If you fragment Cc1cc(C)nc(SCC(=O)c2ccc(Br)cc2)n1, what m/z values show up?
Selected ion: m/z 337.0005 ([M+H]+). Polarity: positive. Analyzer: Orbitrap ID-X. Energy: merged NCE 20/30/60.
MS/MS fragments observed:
m/z:73.039 int:4, m/z:153.048 int:5, m/z:154.056 int:4, m/z:168.964 int:8, m/z:172.959 int:6, m/z:182.944 int:100, m/z:318.990 int:4, m/z:337.000 int:50
